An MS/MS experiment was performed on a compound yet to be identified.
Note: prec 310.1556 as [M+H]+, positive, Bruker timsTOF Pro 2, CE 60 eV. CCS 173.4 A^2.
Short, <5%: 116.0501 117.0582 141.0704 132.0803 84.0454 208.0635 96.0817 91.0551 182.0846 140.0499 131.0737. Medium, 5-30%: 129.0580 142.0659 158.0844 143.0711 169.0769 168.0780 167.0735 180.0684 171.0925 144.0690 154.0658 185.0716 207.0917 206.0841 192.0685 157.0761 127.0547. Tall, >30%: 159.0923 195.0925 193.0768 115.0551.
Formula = C18H19N3O2
Smiles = Cc1ccc2cccc(NC(=O)C3CC(=O)N(C4CC4)C3)c2n1
Name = 1-cyclopropyl-N-(2-methylquinolin-8-yl)-5-oxopyrrolidine-3-carboxamide
